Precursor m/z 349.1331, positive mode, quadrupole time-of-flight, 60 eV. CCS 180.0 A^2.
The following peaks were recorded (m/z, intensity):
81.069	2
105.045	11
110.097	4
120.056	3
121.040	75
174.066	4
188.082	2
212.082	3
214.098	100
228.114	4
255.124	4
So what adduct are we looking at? [M+H]+
Anyone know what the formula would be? C16H20N4O3S
Identify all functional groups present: sulfonamide; pyridine; pyrrolidine
Best-matching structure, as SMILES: CCS(=O)(=O)N1CC2CCCC2(c2nc(-c3cccnc3)no2)C1
Putative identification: 3-{5-[(3aS,6aS)-2-(ethanesulfonyl)-octahydrocyclopenta[c]pyrrol-3a-yl]-1,2,4-oxadiazol-3-yl}pyridine
